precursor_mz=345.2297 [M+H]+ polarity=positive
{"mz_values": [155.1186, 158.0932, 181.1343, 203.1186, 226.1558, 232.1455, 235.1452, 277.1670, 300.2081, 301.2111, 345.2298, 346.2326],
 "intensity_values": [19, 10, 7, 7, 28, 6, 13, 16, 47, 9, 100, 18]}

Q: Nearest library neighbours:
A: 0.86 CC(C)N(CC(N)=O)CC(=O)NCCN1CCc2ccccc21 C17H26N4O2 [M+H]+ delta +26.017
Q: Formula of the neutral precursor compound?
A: C19H28N4O2
Q: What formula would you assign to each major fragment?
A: 300.2081 C18H26N3O+, 226.1558 C11H20N3O2+, 155.1186 C8H15N2O+
Q: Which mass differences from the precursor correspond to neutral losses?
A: CH3NO (formamide (or NH3 + CO)) to 300.2081
Q: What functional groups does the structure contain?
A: amide; tertiary amine; aniline nitrogen; benzene ring
Q: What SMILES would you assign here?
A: NC(=O)CN(CC(=O)NCCN1CCc2ccccc21)C1CCCC1
Q: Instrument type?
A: Bruker timsTOF Pro 2
Q: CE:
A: 20 eV
